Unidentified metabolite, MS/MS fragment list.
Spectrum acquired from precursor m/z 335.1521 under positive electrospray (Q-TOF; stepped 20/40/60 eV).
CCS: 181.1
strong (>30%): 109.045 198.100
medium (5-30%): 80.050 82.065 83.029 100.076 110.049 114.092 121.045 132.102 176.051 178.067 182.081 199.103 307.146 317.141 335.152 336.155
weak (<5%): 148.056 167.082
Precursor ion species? [M+H]+. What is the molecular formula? C16H19FN4O3. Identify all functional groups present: amide, alcohol, methoxy, benzene ring, pyrrolidine, aryl fluoride. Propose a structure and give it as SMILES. COC1CC(CO)N(C(=O)c2cn(Cc3cccc(F)c3)nn2)C1. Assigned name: [(2S,4S)-1-{1-[(3-fluorophenyl)methyl]-1H-1,2,3-triazole-4-carbonyl}-4-methoxypyrrolidin-2-yl]methanol.
